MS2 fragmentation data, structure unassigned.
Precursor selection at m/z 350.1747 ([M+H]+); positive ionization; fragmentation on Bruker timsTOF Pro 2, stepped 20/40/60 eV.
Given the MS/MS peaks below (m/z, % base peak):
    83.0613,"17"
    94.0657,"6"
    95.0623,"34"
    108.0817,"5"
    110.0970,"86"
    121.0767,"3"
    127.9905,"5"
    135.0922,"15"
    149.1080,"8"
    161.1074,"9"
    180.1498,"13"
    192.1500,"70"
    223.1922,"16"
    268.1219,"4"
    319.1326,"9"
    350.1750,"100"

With [M+H]+ as the ion type, we get M = 350.1747 - 1.0073 = 349.1674.
formula_candidates=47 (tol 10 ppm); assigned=C17H24ClN5O; error=+1.4 ppm; rdbe=8
Proposed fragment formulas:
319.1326 C16H20ClN4O+, loss of methylamine (CH5N)
223.1922 C12H23N4+, loss of C5H2ClNO
192.1500 C11H18N3+, loss of C6H7ClN2O
180.1498 C10H18N3+, loss of C7H7ClN2O
161.1074 C10H13N2+, loss of C7H12ClN3O
135.0922 C8H11N2+, loss of C9H14ClN3O
110.0970 C7H12N+, loss of C10H13ClN4O
95.0623 C5H7N2+, loss of C12H18ClN3O
83.0613 C4H7N2+, loss of C13H18ClN3O
The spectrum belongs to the C17H24ClN5O compound CN(CC1CCCN(C)C1c1cncn1C)C(=O)c1cc(Cl)c[nH]1.
